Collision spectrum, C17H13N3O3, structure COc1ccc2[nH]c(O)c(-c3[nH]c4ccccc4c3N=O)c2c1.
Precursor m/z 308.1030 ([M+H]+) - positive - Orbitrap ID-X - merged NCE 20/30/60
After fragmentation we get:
205.076=7%; 232.088=7% [C15H10N3+]; 248.082=10% [C15H10N3O+]; 260.082=100% [C16H10N3O+]; 275.069=10% [C16H9N3O2+]; 276.077=10% [C16H10N3O2+]; 290.092=8% [C17H12N3O2+]; 291.101=12% [C17H13N3O2+]; 308.104=35% [C17H14N3O3+]
